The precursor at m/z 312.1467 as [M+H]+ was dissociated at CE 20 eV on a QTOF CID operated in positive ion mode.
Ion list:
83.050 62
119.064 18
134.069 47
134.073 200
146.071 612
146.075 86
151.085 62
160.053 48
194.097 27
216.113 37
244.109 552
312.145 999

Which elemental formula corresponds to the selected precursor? C16H18N5O2+. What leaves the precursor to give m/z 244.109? C3H4N2. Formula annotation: C16H17N5O2. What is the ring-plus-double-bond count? 11. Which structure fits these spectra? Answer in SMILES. Cc1ncccc1-c1noc(C2OCCC2Cn2ccnc2)n1.
